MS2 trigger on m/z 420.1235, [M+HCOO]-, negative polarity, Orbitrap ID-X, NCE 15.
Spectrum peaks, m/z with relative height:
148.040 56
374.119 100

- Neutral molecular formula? C18H21N3O4S
- Does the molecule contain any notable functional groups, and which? amide; methoxy; sulfonamide; benzene ring; pyridine
- Structural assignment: CCNS(=O)(=O)c1ccc2c(c1)N(C(=O)Cc1ccc(OC)cn1)CC2
